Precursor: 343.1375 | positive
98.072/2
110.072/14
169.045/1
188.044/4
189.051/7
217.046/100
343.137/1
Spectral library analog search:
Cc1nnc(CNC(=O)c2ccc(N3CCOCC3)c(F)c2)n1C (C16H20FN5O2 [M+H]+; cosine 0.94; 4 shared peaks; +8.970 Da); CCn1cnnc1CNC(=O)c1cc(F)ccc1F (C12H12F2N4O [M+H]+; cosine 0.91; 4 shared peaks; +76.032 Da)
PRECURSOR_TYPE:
[M+H]+
Candidate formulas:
C17H21ClF2N2O (-2.4 ppm), C18H16F2N4O (+2.9 ppm), C16H22O8 (-3.6 ppm), C9H20ClFN8O3 (-8.4 ppm); 66 CHNOPSFCl formulas within 10 ppm
Top-ranked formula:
C18H16F2N4O
Main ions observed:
217.046 C13H7F2O+; 189.051 C12H7F2+; 188.044 C12H6F2+; 110.072 C5H8N3+
Ring/double-bond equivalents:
12
Functional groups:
amide; benzene ring; aryl fluoride
Structure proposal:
Cc1nnc(CNC(=O)c2ccc(-c3ccc(F)cc3)cc2F)n1C
Instrument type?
Bruker timsTOF Pro 2
Which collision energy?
40 eV
Collision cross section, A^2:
186.6
